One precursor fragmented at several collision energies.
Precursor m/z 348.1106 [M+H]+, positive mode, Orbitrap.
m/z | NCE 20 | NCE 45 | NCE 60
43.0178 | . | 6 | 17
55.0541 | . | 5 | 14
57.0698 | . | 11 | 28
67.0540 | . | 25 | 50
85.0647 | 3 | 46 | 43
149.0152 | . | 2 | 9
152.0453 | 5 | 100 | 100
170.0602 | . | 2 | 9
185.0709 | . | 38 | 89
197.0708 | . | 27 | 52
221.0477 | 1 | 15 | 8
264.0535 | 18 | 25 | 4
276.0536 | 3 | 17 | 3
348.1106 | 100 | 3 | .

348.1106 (C17H19ClN3O3+) dominates at low energy and 152.0453 (C6H6N3O2+) at high energy.
Fragments: 276.0536 C13H11ClN3O2+; 264.0535 C12H11ClN3O2+; 221.0477 C11H10ClN2O+; 197.0708 C12H9N2O+; 185.0709 C11H9N2O+; 152.0453 C6H6N3O2+; 85.0647 C5H9O+; 67.0540 C5H7+
Formula: C17H18ClN3O3
Smiles: O=C1NC2=C(C(=O)N(CC3CCCO3)C2)C(c2ccccc2Cl)N1
